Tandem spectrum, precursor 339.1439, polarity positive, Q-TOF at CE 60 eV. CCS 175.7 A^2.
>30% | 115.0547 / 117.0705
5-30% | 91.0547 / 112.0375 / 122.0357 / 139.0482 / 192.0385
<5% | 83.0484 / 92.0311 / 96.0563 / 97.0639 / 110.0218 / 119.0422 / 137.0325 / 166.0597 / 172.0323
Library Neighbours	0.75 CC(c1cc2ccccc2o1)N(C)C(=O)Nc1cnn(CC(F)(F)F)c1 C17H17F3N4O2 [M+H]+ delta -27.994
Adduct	[M+H]+
Neutral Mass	338.1354
Formula	C16H17F3N4O
Rdbe	9
Smiles	CN(C(=O)Nc1cnn(CC(F)(F)F)c1)C1CCc2ccccc21
